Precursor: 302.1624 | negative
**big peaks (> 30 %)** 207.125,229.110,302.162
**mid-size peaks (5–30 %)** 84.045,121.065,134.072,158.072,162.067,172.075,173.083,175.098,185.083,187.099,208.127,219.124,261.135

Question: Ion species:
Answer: [M-H]-
Question: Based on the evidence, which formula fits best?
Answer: C15H21N5O2
Question: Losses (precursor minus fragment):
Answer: C2H3N (acetonitrile) to 261.135
Question: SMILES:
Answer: COC1CC(c2nc(C3CC3)n[nH]2)N(Cc2cc(C)no2)C1
Question: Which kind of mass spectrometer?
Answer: Bruker timsTOF Pro 2
Question: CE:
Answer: 20/40/60 eV combined
Question: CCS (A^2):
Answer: 200.6
